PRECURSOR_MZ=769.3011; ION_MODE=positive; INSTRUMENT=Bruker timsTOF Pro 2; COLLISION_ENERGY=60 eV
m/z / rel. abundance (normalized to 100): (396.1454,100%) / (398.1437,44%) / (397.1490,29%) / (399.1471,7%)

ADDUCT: [2M+Na]+
FORMULA: C20H24ClN3O2
PRECURSOR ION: C40H48Cl2N6NaO4+
